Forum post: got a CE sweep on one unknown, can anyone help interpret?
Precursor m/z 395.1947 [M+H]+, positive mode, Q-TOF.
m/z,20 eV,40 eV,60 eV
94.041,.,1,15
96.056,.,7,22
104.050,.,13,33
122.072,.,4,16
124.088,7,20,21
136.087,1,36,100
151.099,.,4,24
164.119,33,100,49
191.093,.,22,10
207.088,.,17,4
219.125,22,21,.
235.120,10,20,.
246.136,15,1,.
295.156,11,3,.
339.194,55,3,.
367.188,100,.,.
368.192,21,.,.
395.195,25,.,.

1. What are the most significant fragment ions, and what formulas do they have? 246.136 C12H16N5O+, 235.120 C11H15N4O2+, 219.125 C11H15N4O+, 207.088 C9H11N4O2+, 191.093 C9H11N4O+, 164.119 C9H14N3+, 151.099 C7H11N4+, 136.087 C7H10N3+
2. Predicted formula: C19H22N8O2
3. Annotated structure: CCn1nccc1N1CCCC(NC(=O)Cn2nnc(-c3ccccc3)n2)C1=O
